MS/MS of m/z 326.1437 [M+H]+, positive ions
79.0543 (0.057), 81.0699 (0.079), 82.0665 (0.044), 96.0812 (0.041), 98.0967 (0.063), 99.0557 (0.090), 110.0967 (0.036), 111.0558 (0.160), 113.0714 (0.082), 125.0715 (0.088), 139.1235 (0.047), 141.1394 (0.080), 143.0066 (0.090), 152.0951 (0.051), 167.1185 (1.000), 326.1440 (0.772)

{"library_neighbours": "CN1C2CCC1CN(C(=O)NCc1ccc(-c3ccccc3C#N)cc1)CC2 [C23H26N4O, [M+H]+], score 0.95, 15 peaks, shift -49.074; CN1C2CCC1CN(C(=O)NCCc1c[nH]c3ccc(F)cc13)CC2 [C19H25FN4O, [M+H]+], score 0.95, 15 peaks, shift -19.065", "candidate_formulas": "C17H19N5S (+0.9 ppm), C16H21ClFN3O (+2.2 ppm), C14H17F2N5O2 (+4.3 ppm), C11H24ClN5O2S (+7.7 ppm); 37 CHNOPSFCl formulas within 10 ppm", "formula": "C16H21ClFN3O", "fragments": "167.1185 C9H15N2O+; 143.0066 C7H5ClF+; 111.0558 C5H7N2O+", "groups": "tertiary amine; urea; benzene ring; pyrrolidine; aryl fluoride; aryl chloride", "smiles": "CN1C2CCC1CN(C(=O)NCc1ccc(F)c(Cl)c1)CC2", "instrument": "Bruker timsTOF Pro 2", "collision_energy": "stepped 20/40/60 eV", "ccs": "171.8"}
